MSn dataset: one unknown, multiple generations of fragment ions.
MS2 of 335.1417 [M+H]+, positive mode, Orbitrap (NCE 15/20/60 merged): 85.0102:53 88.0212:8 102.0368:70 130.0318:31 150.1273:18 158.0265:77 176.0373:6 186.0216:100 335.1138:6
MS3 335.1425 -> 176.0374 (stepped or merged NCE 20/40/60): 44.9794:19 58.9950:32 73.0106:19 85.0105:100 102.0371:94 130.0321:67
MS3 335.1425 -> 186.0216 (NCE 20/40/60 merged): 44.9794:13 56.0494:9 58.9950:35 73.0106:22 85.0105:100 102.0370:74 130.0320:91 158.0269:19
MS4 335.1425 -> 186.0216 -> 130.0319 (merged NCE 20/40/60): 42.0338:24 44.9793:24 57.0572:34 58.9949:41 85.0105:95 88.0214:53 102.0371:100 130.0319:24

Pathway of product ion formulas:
C17H23N2O3S+ -(C10H15N)-> C7H8NO3S+ -(C2O2)-> C5H8NOS+
formula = C17H22N2O3S
smiles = c1cc(NC(=O)CN2C(=O)CSC(C)C2=O)ccc1CCCC
